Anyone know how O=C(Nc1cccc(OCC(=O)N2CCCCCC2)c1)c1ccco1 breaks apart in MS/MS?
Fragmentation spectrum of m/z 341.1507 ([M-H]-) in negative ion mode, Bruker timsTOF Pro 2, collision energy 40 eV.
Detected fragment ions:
30-100% | 172.0410 [C10H6NO2-]	173.0479 [C10H7NO2-]	200.0346 [C11H6NO3-]	201.0431 [C11H7NO3-]
5-30% | 67.0184 [C4H3O-]	118.0301 [C7H4NO-]	134.0227	144.0471 [C9H6NO-]	146.0221	146.0316	147.0341 [C8H5NO2-]	341.1497 [C19H21N2O4-]
0-5% | 147.0412	273.1294
